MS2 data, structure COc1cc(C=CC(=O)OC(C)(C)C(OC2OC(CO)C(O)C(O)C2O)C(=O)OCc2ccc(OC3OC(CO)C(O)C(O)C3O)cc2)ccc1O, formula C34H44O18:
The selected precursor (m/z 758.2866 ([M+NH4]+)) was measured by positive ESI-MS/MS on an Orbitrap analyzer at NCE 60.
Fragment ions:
77.038 2 "C6H5+"
79.054 2 "C6H7+"
89.038 4 "C7H5+"
95.049 5 "C6H7O+"
107.049 100 "C7H7O+"
117.033 9 "C8H5O+"
145.028 37 "C9H5O2+"
149.060 4 "C9H9O2+"
177.055 35 "C10H9O3+"
